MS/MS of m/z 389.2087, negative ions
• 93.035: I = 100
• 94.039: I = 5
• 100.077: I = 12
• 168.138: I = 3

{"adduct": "[M-H]-", "candidate_formulas": "C21H30N2O5 (+1.3 ppm), C16H31ClN6O3 (+3.5 ppm), C17H32FN4O3P (-9.3 ppm); 65 CHNOPSFCl formulas within 10 ppm", "formula": "C21H30N2O5", "fragments": "100.077 C5H10NO-, 93.035 C6H5O-", "groups": "carboxylic acid; amide; benzene ring; piperidine", "name": "2-{[1-(2,2-dimethylpropanoyl)piperidin-4-yl]formamido}-2-methyl-3-phenoxypropanoic acid", "smiles": "CC(C)(C)C(=O)N1CCC(C(=O)NC(C)(COc2ccccc2)C(=O)O)CC1", "instrument": "Bruker timsTOF Pro 2", "collision_energy": "60 eV", "ccs": "201.8"}
